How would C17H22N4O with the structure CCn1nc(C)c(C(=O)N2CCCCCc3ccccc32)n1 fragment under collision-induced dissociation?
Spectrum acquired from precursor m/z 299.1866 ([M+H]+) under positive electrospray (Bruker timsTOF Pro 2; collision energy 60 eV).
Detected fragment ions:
abundant:
110.035 [C4H4N3O+]
less abundant:
69.009, 138.066 [C6H8N3O+]
low abundance:
132.045 [C8H6NO+]
Ion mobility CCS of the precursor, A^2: 168.5
